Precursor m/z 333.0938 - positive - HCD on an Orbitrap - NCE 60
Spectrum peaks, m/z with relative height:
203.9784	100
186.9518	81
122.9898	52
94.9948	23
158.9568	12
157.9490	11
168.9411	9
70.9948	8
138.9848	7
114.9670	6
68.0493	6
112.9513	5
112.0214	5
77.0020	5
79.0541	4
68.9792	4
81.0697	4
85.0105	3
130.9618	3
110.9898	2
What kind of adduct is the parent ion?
[M+H]+
Give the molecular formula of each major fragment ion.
203.9784 C6H6NO3S2+; 186.9518 C6H3O3S2+; 122.9898 C6H3OS+
Fragment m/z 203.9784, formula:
C6H6NO3S2+
Proposed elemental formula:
C13H20N2O4S2
What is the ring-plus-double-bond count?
5
Proposed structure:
Cc1cc(S(N)(=O)=O)sc1C(=O)N(C)CC1CCCOC1
